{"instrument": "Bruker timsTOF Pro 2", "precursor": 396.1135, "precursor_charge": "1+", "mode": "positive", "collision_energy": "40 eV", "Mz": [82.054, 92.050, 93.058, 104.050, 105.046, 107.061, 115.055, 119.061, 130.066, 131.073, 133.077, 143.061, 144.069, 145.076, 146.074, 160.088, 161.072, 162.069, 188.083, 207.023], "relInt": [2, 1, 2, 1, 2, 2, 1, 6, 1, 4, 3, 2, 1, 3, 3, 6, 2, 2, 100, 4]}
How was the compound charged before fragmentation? [M+H]+
neutral_monoisotopic_mass: 395.1052
Formula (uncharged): C19H17N5O3S
What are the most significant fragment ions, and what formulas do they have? 188.083 C10H10N3O+; 160.088 C9H10N3+
Proposed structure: S(=O)(=O)(Nc1ccc(Oc2cc(C)[nH]n2)cc1)c1cnn(-c2ccccc2)c1
